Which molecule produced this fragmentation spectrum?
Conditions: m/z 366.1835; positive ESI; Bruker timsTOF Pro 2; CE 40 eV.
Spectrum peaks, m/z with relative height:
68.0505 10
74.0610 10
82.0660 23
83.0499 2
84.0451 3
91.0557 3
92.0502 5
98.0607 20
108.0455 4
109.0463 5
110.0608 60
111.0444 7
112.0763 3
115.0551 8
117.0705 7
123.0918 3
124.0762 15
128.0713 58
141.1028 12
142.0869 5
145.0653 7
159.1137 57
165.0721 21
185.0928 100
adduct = [M+H]+
fragments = 159.1137 C7H15N2O2+, 128.0713 C6H10NO2+, 82.0660 C5H8N+
diagnostic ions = 109.0463 = fluorobenzyl
formula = C18H24FN3O4
rdbe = 8
smiles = CNC(=O)CC1CN(C(=O)NCc2cccc(OC3CC3)c2F)CC1O
